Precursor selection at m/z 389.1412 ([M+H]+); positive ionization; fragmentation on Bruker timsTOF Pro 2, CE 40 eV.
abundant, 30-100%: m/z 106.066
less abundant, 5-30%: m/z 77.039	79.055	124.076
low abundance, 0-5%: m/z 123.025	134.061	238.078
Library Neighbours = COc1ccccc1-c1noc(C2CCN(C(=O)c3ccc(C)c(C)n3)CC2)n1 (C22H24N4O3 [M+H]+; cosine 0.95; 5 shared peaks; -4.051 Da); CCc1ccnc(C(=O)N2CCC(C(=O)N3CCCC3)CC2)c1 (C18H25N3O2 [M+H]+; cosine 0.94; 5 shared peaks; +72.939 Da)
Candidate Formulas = C22H17FN4O2 (+1.0 ppm), C12H23F3N6OS2 (+3.2 ppm), C18H26Cl2N2O3 (+4.8 ppm), C19H18F6N2 (-9.0 ppm); 131 CHNOPSFCl formulas within 10 ppm
Formula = C22H17FN4O2
Groups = amide, benzene ring, pyridine, aryl fluoride
Smiles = Cc1ccc(-c2nc(-c3cccc(NC(=O)c4ccccc4F)c3)no2)nc1C
Name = N-{3-[5-(5,6-dimethylpyridin-2-yl)-1,2,4-oxadiazol-3-yl]phenyl}-2-fluorobenzamide
